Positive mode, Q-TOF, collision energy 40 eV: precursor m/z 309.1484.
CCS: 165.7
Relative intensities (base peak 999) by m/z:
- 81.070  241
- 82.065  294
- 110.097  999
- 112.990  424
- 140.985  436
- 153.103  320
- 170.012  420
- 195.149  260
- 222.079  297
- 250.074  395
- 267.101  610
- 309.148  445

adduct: [M+H]+
formula: C15H21ClN4O
smiles: n1cncc(Cl)c1C(=O)N1CCC2CCC(C1)N2C(C)C
